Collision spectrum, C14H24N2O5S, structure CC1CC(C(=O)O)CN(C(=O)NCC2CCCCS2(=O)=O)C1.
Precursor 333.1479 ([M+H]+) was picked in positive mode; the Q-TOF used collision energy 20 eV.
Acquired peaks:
Mass: 98.096,126.092,142.087,144.102,164.075,166.071,170.082,315.137,317.135,333.148
int: 29,45,214,391,887,60,266,297,21,999
